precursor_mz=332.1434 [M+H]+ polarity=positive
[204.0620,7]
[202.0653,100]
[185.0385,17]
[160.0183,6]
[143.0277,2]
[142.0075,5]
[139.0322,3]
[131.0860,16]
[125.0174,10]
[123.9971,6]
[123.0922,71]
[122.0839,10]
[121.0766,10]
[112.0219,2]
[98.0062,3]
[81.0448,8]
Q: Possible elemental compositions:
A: C15H15F2N7 (+1.3 ppm), C8H23FN7O2PS (+1.7 ppm), C17H21N3O2S (+2.0 ppm), C14H19F6NO (-2.9 ppm); 53 CHNOPSFCl formulas within 10 ppm
Q: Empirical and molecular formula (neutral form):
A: C17H21N3O2S
Q: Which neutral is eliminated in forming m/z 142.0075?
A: C13H18O
Q: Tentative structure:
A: c1c(C)ccc2c1CCC2NS(=O)(=O)c1cnn2c1CCCC2
Q: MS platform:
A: Bruker timsTOF Pro 2
Q: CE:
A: 40 eV
Q: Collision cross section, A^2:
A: 173.9
